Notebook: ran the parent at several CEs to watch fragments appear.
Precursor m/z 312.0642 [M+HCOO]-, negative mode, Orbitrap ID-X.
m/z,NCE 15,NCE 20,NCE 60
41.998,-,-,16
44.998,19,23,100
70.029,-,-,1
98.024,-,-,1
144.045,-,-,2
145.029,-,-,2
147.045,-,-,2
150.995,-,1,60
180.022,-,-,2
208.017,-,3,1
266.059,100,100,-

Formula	C13H14ClNO3
Smiles	CC(C)(O)CNC(=O)c1ccc(Cl)c2occc12
